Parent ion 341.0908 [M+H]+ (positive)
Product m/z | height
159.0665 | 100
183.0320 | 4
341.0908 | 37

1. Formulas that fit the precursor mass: C9H20F3N2O4PS (+0.5 ppm), C16H13ClN6O (-1.2 ppm), C10H14F2N4O7 (+1.4 ppm); 50 CHNOPSFCl formulas within 5 ppm
2. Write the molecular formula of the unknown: C16H13ClN6O
3. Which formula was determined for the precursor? C16H14ClN6O+
4. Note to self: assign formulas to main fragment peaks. 183.0320 C8H8ClN2O+; 159.0665 C8H7N4+
5. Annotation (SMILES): CN(c1nc2cc(Cl)ccc2o1)C1CN(c2nccnc2C#N)C1
6. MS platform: Orbitrap ID-X
7. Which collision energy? NCE 20%
